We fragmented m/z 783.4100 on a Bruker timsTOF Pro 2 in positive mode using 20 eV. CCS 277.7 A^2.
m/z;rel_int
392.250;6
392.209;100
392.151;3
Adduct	[2M+H]+
Formula	C22H25N5O2
Rdbe	13
